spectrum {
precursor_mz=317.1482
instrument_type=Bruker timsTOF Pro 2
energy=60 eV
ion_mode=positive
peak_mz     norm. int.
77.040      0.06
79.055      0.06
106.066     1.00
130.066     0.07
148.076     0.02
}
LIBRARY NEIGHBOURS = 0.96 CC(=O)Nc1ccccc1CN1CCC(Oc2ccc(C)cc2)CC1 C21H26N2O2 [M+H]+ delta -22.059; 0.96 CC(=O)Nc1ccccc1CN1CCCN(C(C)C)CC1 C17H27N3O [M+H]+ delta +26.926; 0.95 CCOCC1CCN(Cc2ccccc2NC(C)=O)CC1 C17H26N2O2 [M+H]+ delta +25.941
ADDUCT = [M+H]+
NEUTRAL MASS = 316.1399
FORMULA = C15H19F3N2O2
FRAGMENTS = 130.066 C6H9FNO+
SMILES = CC(=O)Nc1ccccc1CN1CCC(O)(C(F)(F)F)CC1
